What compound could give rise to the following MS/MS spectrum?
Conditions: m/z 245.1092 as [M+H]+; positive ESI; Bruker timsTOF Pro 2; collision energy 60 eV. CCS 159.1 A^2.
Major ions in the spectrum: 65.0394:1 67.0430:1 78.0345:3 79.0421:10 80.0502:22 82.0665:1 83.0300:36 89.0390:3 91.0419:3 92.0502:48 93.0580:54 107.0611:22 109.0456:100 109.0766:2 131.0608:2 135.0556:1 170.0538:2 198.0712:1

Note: [M+H]+ assumed; M = 245.1092 - 1.0073 = 244.1019 Da.
Mass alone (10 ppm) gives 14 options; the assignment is C14H13FN2O, error +3.0 ppm, RDBE 9.
Main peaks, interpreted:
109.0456 C7H6F+, loss of C7H8N2O; fluorobenzyl
89.0390 C7H5+, loss of C7H9FN2O
79.0421 C5H5N+, loss of C9H9FNO
Candidate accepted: O=C(Cc1ccc(F)cc1)NCc1cccnc1, C14H13FN2O.
